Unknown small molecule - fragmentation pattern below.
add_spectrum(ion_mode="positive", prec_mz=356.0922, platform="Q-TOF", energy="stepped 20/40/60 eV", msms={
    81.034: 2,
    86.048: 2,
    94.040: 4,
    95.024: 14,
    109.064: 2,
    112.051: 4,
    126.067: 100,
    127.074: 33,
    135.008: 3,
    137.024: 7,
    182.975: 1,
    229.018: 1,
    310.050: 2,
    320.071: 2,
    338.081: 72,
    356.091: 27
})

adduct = [M+H]+
formula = C14H17N3O6S
smiles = CCOc1ccc(S(=O)(=O)Nc2cn(C)nc2OC)cc1C(=O)O
